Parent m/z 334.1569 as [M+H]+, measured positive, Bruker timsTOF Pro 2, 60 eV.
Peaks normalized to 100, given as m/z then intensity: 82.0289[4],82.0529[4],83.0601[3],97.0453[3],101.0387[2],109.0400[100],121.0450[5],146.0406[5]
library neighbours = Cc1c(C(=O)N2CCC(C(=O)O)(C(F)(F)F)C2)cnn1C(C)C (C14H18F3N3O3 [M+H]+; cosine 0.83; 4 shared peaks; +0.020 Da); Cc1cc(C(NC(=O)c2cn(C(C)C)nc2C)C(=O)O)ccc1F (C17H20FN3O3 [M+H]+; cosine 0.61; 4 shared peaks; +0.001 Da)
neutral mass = 333.1489
candidate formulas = C8H22F2N7O3P (+1.9 ppm), C17H20FN3O3 (+2.3 ppm), C11H22F3N3O5 (-4.6 ppm), C10H23N9S2 (-6.5 ppm); 49 CHNOPSFCl formulas within 10 ppm
formula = C17H20FN3O3
fragments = 146.0406 C9H5FN+, 121.0450 C8H6F+, 109.0400 C5H5N2O+
groups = carboxylic acid, amide, benzene ring, pyrazole, aryl fluoride
smiles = Cc1nn(C(C)C)cc1C(=O)NCC(C(=O)O)c1ccc(F)cc1
